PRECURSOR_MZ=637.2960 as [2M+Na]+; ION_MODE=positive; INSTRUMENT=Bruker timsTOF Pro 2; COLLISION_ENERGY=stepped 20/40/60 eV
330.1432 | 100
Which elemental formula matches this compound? C15H21N3O4. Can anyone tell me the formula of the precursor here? C30H42N6NaO8+. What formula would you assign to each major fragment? 330.1432 C15H21N3NaO4+.
